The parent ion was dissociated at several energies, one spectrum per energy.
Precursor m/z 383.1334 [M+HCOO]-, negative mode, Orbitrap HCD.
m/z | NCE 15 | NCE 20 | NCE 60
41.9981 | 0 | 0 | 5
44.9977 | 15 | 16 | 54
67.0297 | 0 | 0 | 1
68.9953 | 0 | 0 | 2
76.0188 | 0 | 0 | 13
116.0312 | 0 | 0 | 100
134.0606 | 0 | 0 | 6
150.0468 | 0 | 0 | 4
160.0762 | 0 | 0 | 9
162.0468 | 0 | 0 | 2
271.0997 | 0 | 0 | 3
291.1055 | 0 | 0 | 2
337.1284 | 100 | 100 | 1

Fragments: 337.1284 C16H16F3N4O-
Formula: C16H17F3N4O
Name: 3-methyl-N-{[7-(trifluoromethyl)-5H,6H,7H,8H-[1,2,4]triazolo[4,3-a]pyridin-3-yl]methyl}benzamide
Smiles: c12nnc(CNC(=O)c3cccc(C)c3)n1CCC(C(F)(F)F)C2
